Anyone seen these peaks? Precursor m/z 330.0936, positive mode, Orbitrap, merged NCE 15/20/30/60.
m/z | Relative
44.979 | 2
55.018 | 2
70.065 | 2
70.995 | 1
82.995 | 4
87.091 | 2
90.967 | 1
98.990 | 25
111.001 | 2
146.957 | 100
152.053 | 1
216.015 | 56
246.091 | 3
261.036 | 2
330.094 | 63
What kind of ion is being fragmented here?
[M+H]+
Give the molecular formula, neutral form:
C13H19N3O3S2
What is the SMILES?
O=C(C1CCCN1S(=O)(=O)c1cccs1)N1CCNCC1
